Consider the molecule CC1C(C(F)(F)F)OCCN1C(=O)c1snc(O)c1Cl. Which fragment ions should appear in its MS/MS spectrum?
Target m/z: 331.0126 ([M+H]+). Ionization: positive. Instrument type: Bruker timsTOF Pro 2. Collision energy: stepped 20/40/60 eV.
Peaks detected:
90.9405 <18> | 118.9359 <9> | 161.9414 <100> | 331.0125 <47>
CCS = 233.7
